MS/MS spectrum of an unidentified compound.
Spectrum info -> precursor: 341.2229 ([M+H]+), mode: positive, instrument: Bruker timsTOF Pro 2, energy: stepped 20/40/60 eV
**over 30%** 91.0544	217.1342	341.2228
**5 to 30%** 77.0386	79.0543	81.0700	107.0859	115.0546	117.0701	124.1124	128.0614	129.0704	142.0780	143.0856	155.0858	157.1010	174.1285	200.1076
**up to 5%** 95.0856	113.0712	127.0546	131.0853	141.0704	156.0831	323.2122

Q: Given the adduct [M+H]+, what is the neutral mass? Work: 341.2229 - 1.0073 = 340.2156 Da.
Formula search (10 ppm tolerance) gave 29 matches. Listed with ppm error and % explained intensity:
C21H28N2O2 +1.6 ppm, 96%
C16H29ClN6 +4.1 ppm, 71%
C14H25FN8O +6.1 ppm, 90%
C16H26F2N6 -9.0 ppm, 59%
C17H24N8 +9.5 ppm, 60%
Fragments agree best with C21H28N2O2, which has 9 rings plus double bonds and a +1.6 ppm error.
Consistent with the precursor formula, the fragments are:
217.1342 C13H17N2O+, loss of C8H12O
157.1010 C12H13+, loss of C9H16N2O2
143.0856 C11H11+, loss of C10H18N2O2
129.0704 C10H9+, loss of C11H20N2O2
115.0546 C9H7+, loss of C12H22N2O2
91.0544 C7H7+, loss of C14H22N2O2; benzyl/tropylium
79.0543 C6H7+, loss of C15H22N2O2
Matched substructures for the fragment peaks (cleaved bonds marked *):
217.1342 *NC(=O)N1CC2CC(c3ccccc3)C2C1
157.1010 *CC1CC(c2ccccc2)C1C*
129.0704 *C1CC(c2ccccc2)C1*
91.0544 *C(*)c1ccccc1
With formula C21H28N2O2, the structure that explains the spectrum is O=C(NC1CCOC12CCCC2)N1CC2CC(c3ccccc3)C2C1.
